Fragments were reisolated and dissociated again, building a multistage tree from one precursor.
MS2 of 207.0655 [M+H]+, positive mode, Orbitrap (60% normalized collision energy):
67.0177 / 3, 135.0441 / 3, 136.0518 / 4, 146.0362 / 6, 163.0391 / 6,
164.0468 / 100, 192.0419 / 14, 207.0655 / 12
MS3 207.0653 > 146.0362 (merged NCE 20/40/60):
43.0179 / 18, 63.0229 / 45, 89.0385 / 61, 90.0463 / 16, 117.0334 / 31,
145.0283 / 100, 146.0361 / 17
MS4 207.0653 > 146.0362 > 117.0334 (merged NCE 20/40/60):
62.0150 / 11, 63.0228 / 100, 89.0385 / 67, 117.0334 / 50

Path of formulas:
C11H11O4+ -(C2H5O2)-> C9H6O2+ -(CHO)-> C8H5O+
Top-ranked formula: C11H10O4. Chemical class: Benzopyrans. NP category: Polyketides; Chromanes. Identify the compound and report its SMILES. COc1cc(O)c2c(=O)cc(C)oc2c1. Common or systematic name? Eugenin. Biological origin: Syzygium aromaticum, Harrisonia perforata, Baeckea frutescens, Syzygium cumini.
